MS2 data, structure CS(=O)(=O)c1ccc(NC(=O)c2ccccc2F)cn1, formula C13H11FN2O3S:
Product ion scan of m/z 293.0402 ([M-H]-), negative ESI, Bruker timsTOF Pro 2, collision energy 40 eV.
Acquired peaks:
productMz <- c(75.0242, 89.0151, 90.0225, 91.0305, 95.0302, 105.0456, 118.0176, 133.0412, 134.0114, 135.0185, 166.0535, 169.0069, 194.0485, 197.0034, 214.0560, 293.0390)
I <- c(416, 57, 157, 71, 924, 75, 999, 133, 29, 25, 91, 46, 132, 132, 577, 42)
